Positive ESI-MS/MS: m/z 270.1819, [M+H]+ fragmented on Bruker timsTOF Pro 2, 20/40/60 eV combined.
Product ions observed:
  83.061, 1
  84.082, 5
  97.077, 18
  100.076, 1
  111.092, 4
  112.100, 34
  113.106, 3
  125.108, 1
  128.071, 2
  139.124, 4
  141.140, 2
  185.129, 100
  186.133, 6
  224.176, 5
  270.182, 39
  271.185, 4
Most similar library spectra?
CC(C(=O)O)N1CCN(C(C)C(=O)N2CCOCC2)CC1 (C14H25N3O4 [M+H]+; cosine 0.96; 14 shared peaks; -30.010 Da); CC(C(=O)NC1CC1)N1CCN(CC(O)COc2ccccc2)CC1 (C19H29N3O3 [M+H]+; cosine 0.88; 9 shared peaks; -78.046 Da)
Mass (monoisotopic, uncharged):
269.1739
Top-ranked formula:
C13H23N3O3
Write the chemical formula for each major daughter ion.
224.176 C12H22N3O+, 185.129 C9H17N2O2+, 139.124 C8H15N2+, 112.100 C6H12N2+, 111.092 C6H11N2+, 97.077 C5H9N2+, 84.082 C5H10N+
Suggested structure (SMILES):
C(=O)(O)C(C)N1CCN(C(C)C(=O)NC2CC2)CC1
